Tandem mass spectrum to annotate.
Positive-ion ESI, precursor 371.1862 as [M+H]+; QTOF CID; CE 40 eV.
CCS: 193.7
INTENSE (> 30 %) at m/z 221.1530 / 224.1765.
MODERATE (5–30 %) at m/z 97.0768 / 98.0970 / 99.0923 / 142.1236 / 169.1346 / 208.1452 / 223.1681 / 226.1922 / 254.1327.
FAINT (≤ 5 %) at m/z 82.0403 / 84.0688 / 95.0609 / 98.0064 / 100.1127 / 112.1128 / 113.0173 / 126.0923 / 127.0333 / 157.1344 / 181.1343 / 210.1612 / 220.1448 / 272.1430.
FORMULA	C15H26N6O3S
SMILES	C1CCCCN(C(=O)CN2CCN(S(=O)(=O)c3cnnn3C)CC2)C1
